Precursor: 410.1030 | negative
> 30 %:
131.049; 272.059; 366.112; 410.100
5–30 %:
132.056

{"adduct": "[M-H]-", "formula": "C20H18ClN5O3", "neutral_losses": "CO2 (carbon dioxide) to 366.112", "smiles": "O=C(O)c1n[nH]c2ccc(NCc3ccc(OCCn4ccnc4)c(Cl)c3)cc12", "name": "5-[({3-chloro-4-[2-(1H-imidazol-1-yl)ethoxy]phenyl}methyl)amino]-1H-indazole-3-carboxylic acid", "instrument": "Bruker timsTOF Pro 2", "collision_energy": "20 eV", "ccs": "201.9"}
